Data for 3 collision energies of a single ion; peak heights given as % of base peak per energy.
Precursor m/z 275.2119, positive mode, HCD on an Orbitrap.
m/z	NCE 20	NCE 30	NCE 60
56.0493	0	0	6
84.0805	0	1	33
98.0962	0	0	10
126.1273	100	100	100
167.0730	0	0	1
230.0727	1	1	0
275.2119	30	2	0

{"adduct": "[M+H]+", "fragments": "126.1273 C8H16N+; 98.0962 C6H12N+; 84.0805 C5H10N+", "formula": "C17H26N2O", "class": "Organic acids and derivatives > Carboxylic acids and derivatives > Amino acids, peptides, and analogues", "smiles": "C1(C(=O)Nc2c(C)cccc2C)CCCCN1CCC", "name": "Ropivacaine"}
